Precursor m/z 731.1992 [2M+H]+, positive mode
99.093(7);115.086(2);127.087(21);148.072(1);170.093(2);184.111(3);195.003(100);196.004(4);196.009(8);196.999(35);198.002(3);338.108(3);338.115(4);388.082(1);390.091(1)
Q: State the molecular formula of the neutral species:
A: C17H20ClN3O2S
Q: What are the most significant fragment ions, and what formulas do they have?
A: 195.003 C10H8ClS+; 127.087 C6H11N2O+; 99.093 C5H11N2+
Q: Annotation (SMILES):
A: Cc1c(CNC(=O)CN2CCN(C)C(=O)C2)sc2ccc(Cl)cc12
Q: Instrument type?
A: Bruker timsTOF Pro 2
Q: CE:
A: 60 eV
Q: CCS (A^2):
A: 249.6
